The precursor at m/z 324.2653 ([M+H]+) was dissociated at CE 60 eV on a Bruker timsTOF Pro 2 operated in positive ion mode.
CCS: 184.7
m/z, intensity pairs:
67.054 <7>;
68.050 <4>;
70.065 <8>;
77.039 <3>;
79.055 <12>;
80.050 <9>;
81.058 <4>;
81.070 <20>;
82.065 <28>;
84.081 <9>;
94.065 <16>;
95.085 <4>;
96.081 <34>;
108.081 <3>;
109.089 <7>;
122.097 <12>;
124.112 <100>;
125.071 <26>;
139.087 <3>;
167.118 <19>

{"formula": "C18H33N3O2", "smiles": "C=CCN1CCC(NC(=O)NCC(C)(O)C2CCCCC2)CC1", "name": "1-(2-cyclohexyl-2-hydroxypropyl)-3-[1-(prop-2-en-1-yl)piperidin-4-yl]urea"}
